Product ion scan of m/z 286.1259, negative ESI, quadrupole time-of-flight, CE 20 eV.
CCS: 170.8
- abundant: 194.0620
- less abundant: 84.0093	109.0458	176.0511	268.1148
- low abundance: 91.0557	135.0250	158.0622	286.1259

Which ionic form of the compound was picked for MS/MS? [M-H]-. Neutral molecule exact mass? 287.1322. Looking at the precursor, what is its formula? C17H17FNO2-. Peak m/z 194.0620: C10H9FNO2-. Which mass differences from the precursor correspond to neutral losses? H2O (water) to 268.1148, C7H8 (toluene) to 194.0620. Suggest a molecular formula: C17H18FNO2. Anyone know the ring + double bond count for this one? 9. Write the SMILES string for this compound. O=C(Cc1ccc(F)cc1)NCC(O)Cc1ccccc1.
